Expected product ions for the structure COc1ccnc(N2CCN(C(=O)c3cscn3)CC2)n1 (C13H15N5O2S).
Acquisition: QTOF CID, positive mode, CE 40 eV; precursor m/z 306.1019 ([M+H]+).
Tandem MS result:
83.9912	8	C3H2NS+
109.0406	5	C5H5N2O+
111.0019	20	C4H3N2S+
111.9858	100	C4H2NOS+
152.0828	29	C7H10N3O+
155.0282	35	C6H7N2OS+
181.0440	6	C8H9N2OS+
288.0922	3	C13H14N5OS+
